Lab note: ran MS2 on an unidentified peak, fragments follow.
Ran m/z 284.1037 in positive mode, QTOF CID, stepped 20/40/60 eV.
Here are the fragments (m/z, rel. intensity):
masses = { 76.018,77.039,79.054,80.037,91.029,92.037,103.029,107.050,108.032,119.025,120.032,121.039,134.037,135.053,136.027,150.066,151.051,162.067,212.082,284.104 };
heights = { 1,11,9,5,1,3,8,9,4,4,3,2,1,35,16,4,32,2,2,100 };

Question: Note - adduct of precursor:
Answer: [M+H]+
Question: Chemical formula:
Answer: C15H13N3O3
Question: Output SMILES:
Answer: COc1ccc(-c2noc(C3CC3c3ccco3)n2)cn1
